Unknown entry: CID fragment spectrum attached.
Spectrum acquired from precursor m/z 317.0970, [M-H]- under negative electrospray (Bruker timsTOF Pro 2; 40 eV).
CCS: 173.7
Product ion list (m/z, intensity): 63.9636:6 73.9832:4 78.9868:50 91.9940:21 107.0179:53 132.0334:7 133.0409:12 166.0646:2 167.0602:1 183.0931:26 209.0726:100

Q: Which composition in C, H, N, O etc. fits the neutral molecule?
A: C16H18N2O3S
Q: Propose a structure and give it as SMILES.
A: CC(C(=O)Nc1ccccc1Nc1ccccc1)S(C)(=O)=O
